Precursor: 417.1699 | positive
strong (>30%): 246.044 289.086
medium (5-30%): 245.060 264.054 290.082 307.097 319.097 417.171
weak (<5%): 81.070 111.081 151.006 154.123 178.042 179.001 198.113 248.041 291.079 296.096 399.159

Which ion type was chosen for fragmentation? [M+H]+. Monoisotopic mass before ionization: 416.1615. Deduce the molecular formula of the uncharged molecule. C21H25ClN4O3. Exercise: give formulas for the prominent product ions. 246.044 C12H9ClN3O+; 198.113 C10H16NO3+. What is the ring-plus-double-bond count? 11. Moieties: amide; benzene ring; aryl chloride. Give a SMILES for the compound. O=C(c1nc(C2CC2)n(-c2ccccc2Cl)n1)N1CCOCC2(CCOCC2)C1. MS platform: Bruker timsTOF Pro 2. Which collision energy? 40 eV. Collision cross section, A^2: 198.3.
